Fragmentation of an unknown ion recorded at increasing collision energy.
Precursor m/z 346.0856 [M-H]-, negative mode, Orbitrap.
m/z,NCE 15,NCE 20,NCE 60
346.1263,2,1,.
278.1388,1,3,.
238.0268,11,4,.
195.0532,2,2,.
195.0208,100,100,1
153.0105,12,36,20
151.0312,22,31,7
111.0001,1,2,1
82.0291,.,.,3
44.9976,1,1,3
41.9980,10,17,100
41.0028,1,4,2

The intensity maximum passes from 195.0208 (C10H8ClO2-) at low energy to 41.9980 (CNO-) at high energy.
Fragments: 238.0268 C11H9ClNO3-; 195.0208 C10H8ClO2-; 153.0105 C8H6ClO-; 151.0312 C9H8Cl-; 41.9980 CNO-
Formula: C18H18ClNO4
Smiles: N(CC(CC(=O)O)c1ccc(Cl)cc1)C(=O)OCc1ccccc1
